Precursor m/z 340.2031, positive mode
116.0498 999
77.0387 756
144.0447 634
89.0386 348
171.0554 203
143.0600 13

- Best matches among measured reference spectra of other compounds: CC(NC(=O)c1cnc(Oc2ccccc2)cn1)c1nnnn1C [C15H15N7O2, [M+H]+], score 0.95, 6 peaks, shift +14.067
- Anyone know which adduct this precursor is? [M+H]+
- Calc. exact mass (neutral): 339.1947
- What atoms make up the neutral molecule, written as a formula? C20H25N3O2
- Are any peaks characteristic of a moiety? 77.0387 = phenyl
- Output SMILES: n1cc(C(=O)N2CCC(C)(C(C)C)CC2)ncc1Oc1ccccc1
- Instrument: Bruker timsTOF Pro 2
- Energy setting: 60 eV
- CCS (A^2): 189.0
